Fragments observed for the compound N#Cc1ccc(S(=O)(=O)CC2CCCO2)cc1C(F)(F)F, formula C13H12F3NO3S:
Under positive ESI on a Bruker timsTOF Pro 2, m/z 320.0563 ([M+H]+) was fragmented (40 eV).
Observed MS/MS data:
# m/e	norm. int.	Annotation
65.038	9	C5H5+
109.046	11
151.026	10
169.028	4
170.020	6	C8H3F3N+
171.029	13
171.058	8
189.036	9
217.989	100	C8H3F3NOS+
236.000	25	C8H5F3NO2S+
